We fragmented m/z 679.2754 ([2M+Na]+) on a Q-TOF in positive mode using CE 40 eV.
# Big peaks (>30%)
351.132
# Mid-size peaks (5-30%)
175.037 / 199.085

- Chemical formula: C18H20N2O4
- What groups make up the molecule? carboxylic acid, amide, benzene ring
- What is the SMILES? CC(C)c1nc2cc(NC(=O)C3CC=CCC3C(=O)O)ccc2o1
